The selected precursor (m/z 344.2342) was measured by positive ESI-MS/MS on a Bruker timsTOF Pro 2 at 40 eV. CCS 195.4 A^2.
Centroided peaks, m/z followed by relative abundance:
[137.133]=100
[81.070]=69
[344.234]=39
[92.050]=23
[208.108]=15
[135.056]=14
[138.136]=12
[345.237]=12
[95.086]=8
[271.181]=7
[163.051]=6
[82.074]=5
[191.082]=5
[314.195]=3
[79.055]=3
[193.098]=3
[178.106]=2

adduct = [M+H]+
formula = C20H29N3O2
smiles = Cc1nc(C(=O)N(C)C)ccc1C(=O)NC1CC2CCC1(C)C2(C)C
